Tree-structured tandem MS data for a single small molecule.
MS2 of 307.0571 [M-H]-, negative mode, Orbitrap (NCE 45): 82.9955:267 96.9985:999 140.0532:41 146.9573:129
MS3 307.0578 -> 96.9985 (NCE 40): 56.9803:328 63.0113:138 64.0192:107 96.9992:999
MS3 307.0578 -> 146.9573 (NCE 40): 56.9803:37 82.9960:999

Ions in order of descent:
C14H15N2O2S2- -(C10H12N2)-> C4H3O2S2-
Formula: C14H16N2O2S2
Smiles: CCCN=C(NS(=O)(=O)c1cccs1)c1ccccc1
